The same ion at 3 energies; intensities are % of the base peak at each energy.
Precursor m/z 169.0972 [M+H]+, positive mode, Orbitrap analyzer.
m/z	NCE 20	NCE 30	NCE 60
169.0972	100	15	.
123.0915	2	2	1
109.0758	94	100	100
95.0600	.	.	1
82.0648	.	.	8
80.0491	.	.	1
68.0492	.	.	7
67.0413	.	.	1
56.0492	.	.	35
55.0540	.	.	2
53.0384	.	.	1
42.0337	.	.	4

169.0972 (C8H13N2O2+) is most intense at low collision energy but is overtaken by 109.0758 (C6H9N2+) at high collision energy.
Determine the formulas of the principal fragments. 109.0758 C6H9N2+
What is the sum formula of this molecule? C8H12N2O2
Best-matching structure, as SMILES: Cc1c(CCC(=O)O)cnn1C
